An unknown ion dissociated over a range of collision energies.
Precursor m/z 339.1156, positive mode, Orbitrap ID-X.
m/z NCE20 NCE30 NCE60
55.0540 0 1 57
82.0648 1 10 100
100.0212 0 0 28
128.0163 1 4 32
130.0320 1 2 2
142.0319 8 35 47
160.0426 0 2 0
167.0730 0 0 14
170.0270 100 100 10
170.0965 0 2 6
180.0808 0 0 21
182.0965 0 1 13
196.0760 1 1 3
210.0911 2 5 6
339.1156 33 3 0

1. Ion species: [M+H]+
2. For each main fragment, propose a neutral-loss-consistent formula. 182.0965 C13H12N+, 180.0808 C13H10N+, 170.0270 C7H8NO2S+, 167.0730 C12H9N+, 142.0319 C6H8NOS+, 128.0163 C5H6NOS+, 100.0212 C4H6NS+
3. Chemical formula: C19H18N2O2S
4. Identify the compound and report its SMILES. Cc1nc(SCC(=O)N(c2ccccc2)c2ccccc2)oc1C
